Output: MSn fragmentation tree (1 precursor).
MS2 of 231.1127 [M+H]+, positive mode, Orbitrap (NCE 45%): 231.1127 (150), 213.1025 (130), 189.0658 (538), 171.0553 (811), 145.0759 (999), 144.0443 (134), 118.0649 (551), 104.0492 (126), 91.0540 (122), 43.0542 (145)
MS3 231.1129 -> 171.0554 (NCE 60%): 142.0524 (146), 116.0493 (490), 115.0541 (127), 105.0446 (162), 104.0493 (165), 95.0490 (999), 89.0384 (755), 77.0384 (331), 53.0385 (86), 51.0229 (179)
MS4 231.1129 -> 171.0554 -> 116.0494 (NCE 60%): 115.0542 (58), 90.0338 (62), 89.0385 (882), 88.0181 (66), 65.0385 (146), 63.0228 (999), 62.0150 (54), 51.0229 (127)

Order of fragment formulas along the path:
C13H15N2O2+ -(C3H8O)-> C10H7N2O+ -(C2HNO)-> C8H6N+
Chemical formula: C13H14N2O2. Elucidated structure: CC(C)c1nn(-c2ccccc2)cc1C(=O)O.
